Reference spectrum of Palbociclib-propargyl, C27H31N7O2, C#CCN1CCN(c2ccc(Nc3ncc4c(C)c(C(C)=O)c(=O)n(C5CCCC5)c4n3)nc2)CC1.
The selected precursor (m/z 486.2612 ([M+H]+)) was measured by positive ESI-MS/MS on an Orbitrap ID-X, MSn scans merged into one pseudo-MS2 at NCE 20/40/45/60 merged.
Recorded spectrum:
418.198(100.0) = C22H24N7O2+
486.261(95.7) = C27H32N7O2+
323.125(56.3) = C16H15N6O2+
94.065(44.2) = C6H8N+
200.118(36.5) = C12H14N3+
337.141(30.6) = C17H17N6O2+
121.076(27.3) = C7H9N2+
67.054(23.0) = C5H7+
378.167(21.8) = C19H20N7O2+
56.049(20.2) = C3H6N+
201.077(18.3) = C10H9N4O+
305.115(12.7) = C16H13N6O+
81.045(7.8) = C4H5N2+
65.038(7.5) = C5H5+
319.130(6.3) = C17H15N6O+
70.065(6.0) = C4H8N+
